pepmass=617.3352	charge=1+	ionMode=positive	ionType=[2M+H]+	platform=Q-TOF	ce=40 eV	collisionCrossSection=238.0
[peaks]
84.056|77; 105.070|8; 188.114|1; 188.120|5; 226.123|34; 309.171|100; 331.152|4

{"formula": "C18H20N4O", "smiles": "Cc1ccccc1COc1cccc(NCc2nncn2C)c1"}
